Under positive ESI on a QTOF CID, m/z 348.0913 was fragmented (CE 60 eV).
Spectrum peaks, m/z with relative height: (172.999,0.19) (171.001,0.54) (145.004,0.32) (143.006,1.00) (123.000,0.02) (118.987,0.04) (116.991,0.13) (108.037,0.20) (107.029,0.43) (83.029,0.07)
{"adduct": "[M+H]+", "fragments": "171.001 C8H5ClFO+; 143.006 C7H5ClF+; 108.037 C7H5F+; 107.029 C7H4F+", "formula": "C17H15ClFN3O2", "smiles": "Cc1ccc(-c2n[nH]c(NC(=O)c3ccc(C)c(Cl)c3F)c2C)o1"}
